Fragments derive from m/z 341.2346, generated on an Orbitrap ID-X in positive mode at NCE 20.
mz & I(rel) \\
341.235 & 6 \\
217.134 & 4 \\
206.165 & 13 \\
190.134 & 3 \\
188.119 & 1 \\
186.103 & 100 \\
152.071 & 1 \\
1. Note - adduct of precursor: [M+H]+
2. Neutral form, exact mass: 340.2263
3. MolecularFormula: C20H28N4O
4. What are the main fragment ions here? 217.134 C13H17N2O+, 186.103 C11H12N3+
5. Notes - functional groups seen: secondary amine, pyridine, pyrazole
6. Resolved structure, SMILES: Cc1cc(C)n(-c2ccc(CNC3CCCC34CCOCC4)cn2)n1
